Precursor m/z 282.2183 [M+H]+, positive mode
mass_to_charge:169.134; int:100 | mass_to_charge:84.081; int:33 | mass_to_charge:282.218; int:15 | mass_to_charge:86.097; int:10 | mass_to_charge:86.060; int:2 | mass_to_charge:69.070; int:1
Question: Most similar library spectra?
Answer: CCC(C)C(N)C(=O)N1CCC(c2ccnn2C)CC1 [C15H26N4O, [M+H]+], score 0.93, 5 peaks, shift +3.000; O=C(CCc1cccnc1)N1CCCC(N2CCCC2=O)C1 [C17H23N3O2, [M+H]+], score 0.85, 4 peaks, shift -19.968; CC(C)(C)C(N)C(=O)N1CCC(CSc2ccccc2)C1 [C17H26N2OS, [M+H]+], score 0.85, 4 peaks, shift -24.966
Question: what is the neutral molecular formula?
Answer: C15H27N3O2
Question: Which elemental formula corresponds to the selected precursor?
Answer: C15H28N3O2+
Question: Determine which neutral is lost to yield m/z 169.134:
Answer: C6H11NO
Question: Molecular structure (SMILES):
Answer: CCC(C)C(N)C(=O)N1CCCC(N2CCCC2=O)C1
Question: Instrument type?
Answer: Bruker timsTOF Pro 2
Question: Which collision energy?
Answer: 20/40/60 eV combined
Question: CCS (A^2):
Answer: 165.9
